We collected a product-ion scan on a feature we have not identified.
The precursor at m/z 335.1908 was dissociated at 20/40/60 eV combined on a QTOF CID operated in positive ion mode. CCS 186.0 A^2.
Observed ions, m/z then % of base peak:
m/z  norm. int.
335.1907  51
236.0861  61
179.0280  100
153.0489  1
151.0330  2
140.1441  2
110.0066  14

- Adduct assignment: [M+H]+
- What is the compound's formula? C17H26N4OS
- Substructure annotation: amide, tertiary amine, piperidine, thiophene, pyrazole
- Compound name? 1,3-dimethyl-N-[2-(4-methylpiperidin-1-yl)propyl]-1H-thieno[2,3-c]pyrazole-5-carboxamide
- Compound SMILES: Cc1nn(C)c2sc(C(=O)NCC(C)N3CCC(C)CC3)cc12
